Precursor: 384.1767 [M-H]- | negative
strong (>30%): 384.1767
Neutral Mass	385.1838
Candidate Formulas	C16H22F3N7O (+0.5 ppm), C19H21F2N7 (+3.4 ppm), C17H33ClFNO3S (-3.6 ppm), C13H23N9O5 (+4.6 ppm); 33 CHNOPSFCl formulas within 5 ppm
Formula	C16H22F3N7O
Precursor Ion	C16H21F3N7O-
Instrument	Orbitrap ID-X
Collision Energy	20% (normalized)
